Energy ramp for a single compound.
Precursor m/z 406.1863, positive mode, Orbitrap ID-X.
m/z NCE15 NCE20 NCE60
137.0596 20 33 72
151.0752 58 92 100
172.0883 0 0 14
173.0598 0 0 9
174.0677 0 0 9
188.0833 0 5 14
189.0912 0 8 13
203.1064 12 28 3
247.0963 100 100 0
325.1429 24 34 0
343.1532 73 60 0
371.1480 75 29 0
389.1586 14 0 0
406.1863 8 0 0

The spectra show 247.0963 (C14H15O4+) as the strongest signal at low energy, with 151.0752 (C9H11O2+) taking its place at high energy.
{"adduct": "[M+NH4]+", "fragments": "389.1586 C21H25O7+; 371.1480 C21H23O6+; 343.1532 C20H23O5+; 325.1429 C20H21O4+; 247.0963 C14H15O4+; 203.1064 C13H15O2+; 189.0912 C12H13O2+; 188.0833 C12H12O2+", "formula": "C21H24O7", "smiles": "COc1cc(CC2(O)C(=O)OCC2Cc2ccc(OC)c(OC)c2)ccc1O", "name": "Trachelogenin"}
